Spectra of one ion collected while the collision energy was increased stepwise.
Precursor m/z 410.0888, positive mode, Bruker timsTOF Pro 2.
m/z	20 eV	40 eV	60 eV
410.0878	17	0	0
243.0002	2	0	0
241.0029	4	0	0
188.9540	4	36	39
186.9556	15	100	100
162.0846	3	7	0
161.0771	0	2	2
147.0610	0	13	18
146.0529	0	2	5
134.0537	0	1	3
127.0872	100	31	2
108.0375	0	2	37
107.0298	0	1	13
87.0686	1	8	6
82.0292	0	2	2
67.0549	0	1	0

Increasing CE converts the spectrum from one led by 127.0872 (C6H11N2O+) to one led by 186.9556 (C7H5BrF+).
{"adduct": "[M+H]+", "fragments": "186.9556 C7H5BrF+, 127.0872 C6H11N2O+", "formula": "C18H21BrFN3O2", "smiles": "CN(C)Cc1cc(C(=O)NC(CC2CC2)c2cc(F)cc(Br)c2)no1"}
